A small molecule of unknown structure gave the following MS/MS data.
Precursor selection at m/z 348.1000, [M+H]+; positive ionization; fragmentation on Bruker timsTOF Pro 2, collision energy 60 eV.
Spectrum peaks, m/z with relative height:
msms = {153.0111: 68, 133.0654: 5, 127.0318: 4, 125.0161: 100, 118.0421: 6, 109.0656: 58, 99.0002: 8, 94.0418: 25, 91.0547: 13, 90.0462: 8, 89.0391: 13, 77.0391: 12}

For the [M+H]+ case the neutral comes to 348.1000 - 1.0073 = 347.0927 Da.
Formula: C18H18ClNO4, +0.8 ppm, RDBE 10 (one of 87 candidates at 10 ppm).
Interpreting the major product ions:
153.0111 C8H6ClO+, loss of C10H13NO3
125.0161 C7H6Cl+, loss of C11H13NO4; chlorobenzyl
109.0656 C7H9O+, loss of C11H10ClNO3
91.0547 C7H7+, loss of C11H12ClNO4; benzyl/tropylium
89.0391 C7H5+, loss of C11H14ClNO4
Fragment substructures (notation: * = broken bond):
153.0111 *C(=O)c1cccc(C)c1Cl
125.0161 *c1cccc(C)c1Cl
109.0656 *c1cccc(OC)c1
91.0547 *c1cccc(C)c1*
Pretty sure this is O=C(O)CC(NC(=O)c1cccc(C)c1Cl)c1cccc(OC)c1 - formula checks out as C18H18ClNO4.
Stereochemical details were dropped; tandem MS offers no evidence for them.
